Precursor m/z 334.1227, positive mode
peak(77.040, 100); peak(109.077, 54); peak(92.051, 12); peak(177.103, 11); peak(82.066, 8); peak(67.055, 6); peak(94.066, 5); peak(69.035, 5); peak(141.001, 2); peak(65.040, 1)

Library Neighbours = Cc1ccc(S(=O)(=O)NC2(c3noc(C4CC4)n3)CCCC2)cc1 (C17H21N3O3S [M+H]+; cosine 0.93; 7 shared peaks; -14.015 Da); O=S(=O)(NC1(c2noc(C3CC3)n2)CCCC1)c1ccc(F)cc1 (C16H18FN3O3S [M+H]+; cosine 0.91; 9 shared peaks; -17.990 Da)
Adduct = [M+H]+
Formula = C16H19N3O3S
Fragments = 177.103 C10H13N2O+; 109.077 C6H9N2+; 82.066 C5H8N+; 77.040 C6H5+; 67.055 C5H7+
Smiles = C1(c2nc(C3(NS(=O)(=O)c4ccccc4)CCCC3)no2)CC1
Instrument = Bruker timsTOF Pro 2
Collision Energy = 60 eV
Ccs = 173.9
